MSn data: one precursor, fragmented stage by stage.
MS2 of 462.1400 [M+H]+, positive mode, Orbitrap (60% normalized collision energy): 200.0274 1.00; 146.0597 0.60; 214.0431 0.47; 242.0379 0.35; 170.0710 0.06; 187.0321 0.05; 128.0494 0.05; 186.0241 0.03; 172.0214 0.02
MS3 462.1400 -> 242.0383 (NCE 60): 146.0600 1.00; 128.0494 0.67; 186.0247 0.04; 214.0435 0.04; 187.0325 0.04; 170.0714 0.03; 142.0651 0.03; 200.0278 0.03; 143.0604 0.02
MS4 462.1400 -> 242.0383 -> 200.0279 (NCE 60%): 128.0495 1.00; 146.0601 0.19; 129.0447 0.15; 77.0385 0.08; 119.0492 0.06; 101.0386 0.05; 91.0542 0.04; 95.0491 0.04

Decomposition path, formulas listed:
C24H21FN5O2S+ -(C12H13FN2O)-> C12H8N3OS+ -(C2H2O)-> C10H6N3S+
Q: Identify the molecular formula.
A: C24H20FN5O2S
Q: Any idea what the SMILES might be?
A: O=C(CSc1nnc2ccc3ccccc3n12)N1CCC(c2noc3ccc(F)cc23)CC1
